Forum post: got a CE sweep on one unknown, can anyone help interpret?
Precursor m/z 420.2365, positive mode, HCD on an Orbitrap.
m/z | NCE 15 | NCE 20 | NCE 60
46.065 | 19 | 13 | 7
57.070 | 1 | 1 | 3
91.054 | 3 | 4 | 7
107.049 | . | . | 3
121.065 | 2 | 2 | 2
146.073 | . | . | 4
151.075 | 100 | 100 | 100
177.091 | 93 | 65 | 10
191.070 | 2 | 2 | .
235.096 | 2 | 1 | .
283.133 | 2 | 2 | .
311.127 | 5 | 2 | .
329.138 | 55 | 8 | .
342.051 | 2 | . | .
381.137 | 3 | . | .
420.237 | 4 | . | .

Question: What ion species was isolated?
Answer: [M+NH4]+
Question: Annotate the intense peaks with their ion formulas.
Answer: 329.138 C19H21O5+, 177.091 C11H13O2+, 151.075 C9H11O2+
Question: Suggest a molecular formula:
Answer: C23H30O6
Question: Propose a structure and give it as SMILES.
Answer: COc1ccc(CCC(O)c2cccc(OCC(=O)OC(C)(C)C)c2)cc1OC
